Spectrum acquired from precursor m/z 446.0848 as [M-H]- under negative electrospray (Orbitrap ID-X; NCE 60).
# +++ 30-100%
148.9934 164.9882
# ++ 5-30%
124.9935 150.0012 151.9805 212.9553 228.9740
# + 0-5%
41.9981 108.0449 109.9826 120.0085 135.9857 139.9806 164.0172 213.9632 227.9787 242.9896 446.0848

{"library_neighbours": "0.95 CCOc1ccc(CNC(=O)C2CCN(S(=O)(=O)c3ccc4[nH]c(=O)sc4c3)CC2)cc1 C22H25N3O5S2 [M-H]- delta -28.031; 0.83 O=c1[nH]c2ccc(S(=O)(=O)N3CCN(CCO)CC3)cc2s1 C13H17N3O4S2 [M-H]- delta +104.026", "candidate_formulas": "C20H21N3O5S2 (-0.4 ppm), C24H19ClN3O2P (+3.9 ppm), C17H14FN7O7 (-4.0 ppm), C17H23Cl2N5O3S (+4.9 ppm); 150 CHNOPSFCl formulas within 5 ppm", "formula": "C20H21N3O5S2", "diagnostic_ions": "41.9981 = cyanate", "name": "N-(3-methoxyphenyl)-1-[(2-oxo-2,3-dihydro-1,3-benzothiazol-6-yl)sulfonyl]piperidine-4-carboxamide", "smiles": "COc1cccc(NC(=O)C2CCN(S(=O)(=O)c3ccc4[nH]c(=O)sc4c3)CC2)c1"}
